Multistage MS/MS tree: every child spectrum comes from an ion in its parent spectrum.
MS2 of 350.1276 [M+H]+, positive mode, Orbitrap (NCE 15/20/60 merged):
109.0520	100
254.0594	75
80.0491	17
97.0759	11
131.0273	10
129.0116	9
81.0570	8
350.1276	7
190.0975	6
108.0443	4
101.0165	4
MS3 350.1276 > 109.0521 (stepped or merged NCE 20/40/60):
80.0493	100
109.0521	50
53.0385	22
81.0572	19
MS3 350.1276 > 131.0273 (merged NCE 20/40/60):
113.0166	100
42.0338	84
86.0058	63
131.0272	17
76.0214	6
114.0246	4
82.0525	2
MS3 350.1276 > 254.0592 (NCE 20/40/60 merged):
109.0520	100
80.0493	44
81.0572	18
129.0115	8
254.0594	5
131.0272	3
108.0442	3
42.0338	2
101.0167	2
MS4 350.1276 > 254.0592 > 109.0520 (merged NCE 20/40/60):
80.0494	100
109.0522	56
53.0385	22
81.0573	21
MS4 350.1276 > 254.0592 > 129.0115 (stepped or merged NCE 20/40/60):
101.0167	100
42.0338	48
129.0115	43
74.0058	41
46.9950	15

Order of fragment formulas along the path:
C15H20N5O3S+ -(C9H13N4O2S)-> C6H7NO+
C15H20N5O3S+ -(C5H8N2)-> C10H12N3O3S+ -(C4H5N2O2S)-> C6H7NO+
C15H20N5O3S+ -(C5H8N2)-> C10H12N3O3S+ -(C6H7NO2)-> C4H5N2OS+
FORMULA	C15H19N5O3S
SMILES	Cc1cc(C)n(C(CNS(=O)(=O)c2cn(C)cn2)c2ccco2)n1
